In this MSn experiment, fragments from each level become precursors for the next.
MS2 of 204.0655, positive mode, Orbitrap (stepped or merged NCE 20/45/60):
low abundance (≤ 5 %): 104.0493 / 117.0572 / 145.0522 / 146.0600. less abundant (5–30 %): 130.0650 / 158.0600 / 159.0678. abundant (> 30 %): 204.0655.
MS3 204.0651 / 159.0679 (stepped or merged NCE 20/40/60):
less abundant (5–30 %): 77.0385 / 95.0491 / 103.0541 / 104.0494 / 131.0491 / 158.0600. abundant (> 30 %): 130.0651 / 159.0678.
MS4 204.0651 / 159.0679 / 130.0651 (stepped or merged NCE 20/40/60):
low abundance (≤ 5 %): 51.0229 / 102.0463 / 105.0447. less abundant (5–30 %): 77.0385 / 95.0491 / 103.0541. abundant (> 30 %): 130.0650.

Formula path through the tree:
C11H10NO3+, minus CHO2 gives C10H9NO+, minus CHO gives C9H8N+
{"adduct": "[M+H]+", "formula": "C11H9NO3", "smiles": "O=C(O)Cn1ccc(=O)c2ccccc21"}
